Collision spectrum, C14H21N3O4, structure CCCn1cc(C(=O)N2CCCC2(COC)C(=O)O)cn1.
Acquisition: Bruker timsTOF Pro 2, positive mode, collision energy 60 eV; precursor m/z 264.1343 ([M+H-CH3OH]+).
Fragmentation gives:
s (30-100%)	95.025 [C4H3N2O+]
m (5-30%)	91.055 103.051 137.094
w (0-5%)	82.065 [C5H8N+] 83.073 [C5H9N+] 141.070 153.053 168.082 177.058
